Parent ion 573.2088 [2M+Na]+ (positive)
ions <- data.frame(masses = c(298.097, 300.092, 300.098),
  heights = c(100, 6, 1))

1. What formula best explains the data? C14H17N3OS
2. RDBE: 8
3. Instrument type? Bruker timsTOF Pro 2
4. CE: 20 eV
5. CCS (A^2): 243.9
